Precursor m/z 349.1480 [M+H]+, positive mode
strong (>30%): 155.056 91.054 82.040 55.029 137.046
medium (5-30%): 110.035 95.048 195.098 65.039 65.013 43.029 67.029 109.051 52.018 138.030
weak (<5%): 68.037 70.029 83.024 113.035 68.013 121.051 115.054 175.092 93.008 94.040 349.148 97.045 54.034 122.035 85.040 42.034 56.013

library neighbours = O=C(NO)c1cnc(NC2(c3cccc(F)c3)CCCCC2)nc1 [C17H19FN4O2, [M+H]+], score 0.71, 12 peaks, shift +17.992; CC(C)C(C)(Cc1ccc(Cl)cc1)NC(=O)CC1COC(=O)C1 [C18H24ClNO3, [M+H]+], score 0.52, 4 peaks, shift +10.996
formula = C17H18F2N4O2
class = Organoheterocyclic compounds > Diazines > Pyrimidines and pyrimidine derivatives
smiles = O=C(NO)c1cnc(NC2(c3ccccc3)CCC(F)(F)CC2)nc1
instrument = Orbitrap ID-X, MSn scans merged into one pseudo-MS2
collision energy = NCE 20/30/40/60 merged
